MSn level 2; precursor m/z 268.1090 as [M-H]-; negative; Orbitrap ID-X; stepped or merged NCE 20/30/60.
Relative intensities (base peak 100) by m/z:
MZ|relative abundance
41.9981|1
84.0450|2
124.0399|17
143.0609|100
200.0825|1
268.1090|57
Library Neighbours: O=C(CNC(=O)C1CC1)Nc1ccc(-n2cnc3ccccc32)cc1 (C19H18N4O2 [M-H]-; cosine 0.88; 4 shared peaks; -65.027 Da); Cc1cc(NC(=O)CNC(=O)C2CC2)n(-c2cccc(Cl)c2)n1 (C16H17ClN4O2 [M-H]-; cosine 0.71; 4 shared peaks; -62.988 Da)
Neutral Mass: 269.1164
Candidate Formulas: C15H15N3O2 (-0.6 ppm), C7H17ClFN7O (-1.6 ppm), C10H16ClN7 (+2.6 ppm), C10H18F3N3S (-4.0 ppm); 10 CHNOPSFCl formulas within 5 ppm
Formula: C15H15N3O2
Groups: amide; benzene ring; pyridine
Smiles: O=C(CNC(=O)C1CC1)Nc1cccc2ncccc12
